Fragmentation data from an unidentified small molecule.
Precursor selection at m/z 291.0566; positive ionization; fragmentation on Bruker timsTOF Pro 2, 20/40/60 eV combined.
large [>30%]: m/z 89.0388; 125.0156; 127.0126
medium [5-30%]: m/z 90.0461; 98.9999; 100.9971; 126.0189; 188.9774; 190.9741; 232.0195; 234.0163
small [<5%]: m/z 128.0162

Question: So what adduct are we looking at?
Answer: [M+H]+
Question: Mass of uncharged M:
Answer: 290.0492
Question: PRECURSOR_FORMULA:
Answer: C11H16ClN2O3S+
Question: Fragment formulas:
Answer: 232.0195 C9H11ClNO2S+, 188.9774 C7H6ClO2S+, 125.0156 C7H6Cl+, 90.0461 C7H6+, 89.0388 C7H5+
Question: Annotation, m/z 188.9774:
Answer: C7H6ClO2S+
Question: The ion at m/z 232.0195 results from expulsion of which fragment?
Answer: C2H5NO
Question: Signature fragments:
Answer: 125.0156 = chlorobenzyl
Question: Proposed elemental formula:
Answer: C11H15ClN2O3S
Question: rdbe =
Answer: 5
Question: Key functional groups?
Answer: amide; sulfonamide; benzene ring; aryl chloride
Question: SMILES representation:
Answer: CNC(=O)CN(C)S(=O)(=O)c1ccc(Cl)cc1C
